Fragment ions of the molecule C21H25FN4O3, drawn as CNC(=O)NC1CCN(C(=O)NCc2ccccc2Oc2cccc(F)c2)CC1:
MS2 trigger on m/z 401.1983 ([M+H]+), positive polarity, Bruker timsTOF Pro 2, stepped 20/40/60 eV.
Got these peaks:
84.081   213 C5H10N+
101.108   57 C5H13N2+
127.087   404 C6H11N2O+
152.063   130
153.070   413 C12H9+
173.076   99 C12H10F+
181.065   65 C13H9O+
183.061   91 C13H8F+
201.072   1000 C13H10FO+
344.177   85 C19H23FN3O2+
370.157   353 C20H21FN3O3+
401.199   91 C21H26FN4O3+
Collision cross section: 190.0
